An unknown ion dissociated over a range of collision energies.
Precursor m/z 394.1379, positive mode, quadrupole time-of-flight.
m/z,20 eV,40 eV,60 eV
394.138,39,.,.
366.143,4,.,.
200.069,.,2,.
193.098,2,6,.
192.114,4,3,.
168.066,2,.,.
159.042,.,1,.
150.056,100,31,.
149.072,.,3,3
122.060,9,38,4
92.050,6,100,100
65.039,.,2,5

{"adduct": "[M+H]+", "fragments": "122.060 C7H8NO+, 92.050 C6H6N+", "formula": "C19H18F3N3O3", "smiles": "c1c(C)cnc(C(=O)N2CCNC(=O)C2c2ccc(C(F)(F)F)cc2)c1OC"}
